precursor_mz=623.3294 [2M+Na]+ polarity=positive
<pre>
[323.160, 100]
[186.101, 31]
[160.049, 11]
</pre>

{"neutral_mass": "300.1699", "formula": "C15H20N6O", "precursor_ion": "C30H40N12NaO2+", "fragments": "323.160 C15H20N6NaO+; 186.101 C9H13N3Na+; 160.049 C6H7N3NaO+", "smiles": "Cc1cc(NC(=O)N2CCN(c3ccccn3)CC2)nn1C", "instrument": "Bruker timsTOF Pro 2", "collision_energy": "20/40/60 eV combined", "ccs": "264.7"}
